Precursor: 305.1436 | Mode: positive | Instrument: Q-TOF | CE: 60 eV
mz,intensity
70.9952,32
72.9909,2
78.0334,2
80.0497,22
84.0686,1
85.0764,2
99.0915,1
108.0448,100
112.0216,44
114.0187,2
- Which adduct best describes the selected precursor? [M+H]+
- Neutral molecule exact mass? 304.1358
- Possible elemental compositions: C15H20N4OS (+1.8 ppm), C14H25ClN2OS (-4.2 ppm), C14H24O5S (+6.2 ppm), C7H19ClF2N8O (+8.2 ppm); 31 CHNOPSFCl formulas within 10 ppm
- Identify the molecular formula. C15H20N4OS
- Enter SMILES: Cc1nc(CN2CCN(C(=O)c3c[nH]cc3C)CC2)cs1
